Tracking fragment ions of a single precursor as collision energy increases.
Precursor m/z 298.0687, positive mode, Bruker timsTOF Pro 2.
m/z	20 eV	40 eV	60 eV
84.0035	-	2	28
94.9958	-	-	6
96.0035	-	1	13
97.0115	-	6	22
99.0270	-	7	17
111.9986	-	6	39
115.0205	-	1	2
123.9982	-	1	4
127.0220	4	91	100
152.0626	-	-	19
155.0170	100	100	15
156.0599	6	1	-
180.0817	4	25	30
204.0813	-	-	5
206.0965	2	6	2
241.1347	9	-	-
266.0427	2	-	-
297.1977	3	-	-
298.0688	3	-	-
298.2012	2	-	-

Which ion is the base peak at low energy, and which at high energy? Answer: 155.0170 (C7H7O2S+) and 127.0220 (C6H7OS+), respectively.
- What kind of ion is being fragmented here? [M+H]+
- Give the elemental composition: C12H15N3O2S2
- Inferred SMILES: CCCc1nnc(SCc2ccc(C(=O)OC)s2)[nH]1
